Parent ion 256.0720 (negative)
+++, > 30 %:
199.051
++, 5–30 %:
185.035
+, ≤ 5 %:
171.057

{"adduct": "[M-H]-", "candidate_formulas": "C9H15F3NO2P (+0.1 ppm), C7H12N7O2P (+1.0 ppm), C13H11N3O3 (-3.0 ppm), C13H14ClF2N (+3.9 ppm), C9H15N5S2 (+9.3 ppm); 21 CHNOPSFCl formulas within 10 ppm", "formula": "C13H11N3O3", "smiles": "CNC(=O)Cn1cnc2c(oc3ccccc32)c1=O", "name": "N-methyl-2-{6-oxo-8-oxa-3,5-diazatricyclo[7.4.0.0,2,7]trideca-1(9),2(7),3,10,12-pentaen-5-yl}acetamide", "instrument": "Bruker timsTOF Pro 2", "collision_energy": "20 eV", "ccs": "155.5"}
